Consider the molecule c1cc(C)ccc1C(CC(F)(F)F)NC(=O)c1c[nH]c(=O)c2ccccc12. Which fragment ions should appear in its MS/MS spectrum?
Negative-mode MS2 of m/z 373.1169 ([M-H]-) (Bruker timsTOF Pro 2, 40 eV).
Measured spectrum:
**strong, above 30% of base peak** 144.0458 [C9H6NO-]
**medium, 5-30%** 143.0382 [C9H5NO-] 187.0521 [C10H7N2O2-]
**weak, below 5%** 169.0408 [C10H5N2O-]
